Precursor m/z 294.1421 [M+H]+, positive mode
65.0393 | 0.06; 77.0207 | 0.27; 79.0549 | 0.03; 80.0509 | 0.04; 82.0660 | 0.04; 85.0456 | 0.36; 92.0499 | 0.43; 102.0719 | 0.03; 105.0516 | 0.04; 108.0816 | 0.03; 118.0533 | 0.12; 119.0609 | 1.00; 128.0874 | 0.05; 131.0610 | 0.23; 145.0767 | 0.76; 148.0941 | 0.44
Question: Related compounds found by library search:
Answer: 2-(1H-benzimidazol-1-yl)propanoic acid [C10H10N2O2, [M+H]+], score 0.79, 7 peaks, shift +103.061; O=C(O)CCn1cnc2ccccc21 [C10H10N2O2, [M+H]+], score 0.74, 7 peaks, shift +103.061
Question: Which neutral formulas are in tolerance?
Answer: C15H17F2N3O (+2.9 ppm), C14H22ClF2NO (-3.3 ppm), C15H20FN3S (-4.7 ppm), C9H19F4N3O3 (-4.9 ppm), C8H14F3N9 (+8.2 ppm); 21 CHNOPSFCl formulas within 10 ppm
Question: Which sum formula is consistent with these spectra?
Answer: C15H17F2N3O
Question: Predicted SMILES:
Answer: c1cccc2c1ncn2C(C)C(=O)N1CC(CC(F)F)C1
Question: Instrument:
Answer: Bruker timsTOF Pro 2
Question: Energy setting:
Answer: 60 eV
Question: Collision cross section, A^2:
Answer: 169.3
